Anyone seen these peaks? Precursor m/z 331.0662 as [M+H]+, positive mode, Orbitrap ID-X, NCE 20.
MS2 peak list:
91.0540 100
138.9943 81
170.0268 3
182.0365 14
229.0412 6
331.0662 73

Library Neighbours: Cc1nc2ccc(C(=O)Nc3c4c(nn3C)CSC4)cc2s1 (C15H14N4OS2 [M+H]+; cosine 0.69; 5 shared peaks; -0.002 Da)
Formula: C17H15ClN2OS
Precursor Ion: C17H16ClN2OS+
Fragments: 182.0365 C9H9ClNO+; 138.9943 C7H4ClO+; 91.0540 C7H7+
Smiles: Clc1ccccc1C(=O)N1CCN=C1SCc1ccccc1
